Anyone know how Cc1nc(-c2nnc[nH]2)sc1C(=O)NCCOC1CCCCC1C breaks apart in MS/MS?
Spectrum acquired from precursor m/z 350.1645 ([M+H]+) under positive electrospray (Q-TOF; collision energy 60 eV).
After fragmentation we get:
112.022, 100%
167.039, 49% <C6H7N4S+>
70.995, 34%
95.035, 27%
193.019, 26% <C7H5N4OS+>
111.997, 25%
165.024, 24% <C6H5N4S+>
72.003, 19%
139.033, 9% <C6H7N2S+>
85.011, 8%
125.017, 8% <C5H5N2S+>
68.050, 5% <C4H6N+>
